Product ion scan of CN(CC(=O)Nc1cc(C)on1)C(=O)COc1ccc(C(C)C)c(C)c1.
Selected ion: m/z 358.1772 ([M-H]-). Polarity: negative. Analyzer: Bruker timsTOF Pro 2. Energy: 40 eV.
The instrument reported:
- +++ (> 30 %): 149.097 97.041 168.078
- ++ (5–30 %): 112.052 134.074 162.128
- + (≤ 5 %): 153.052
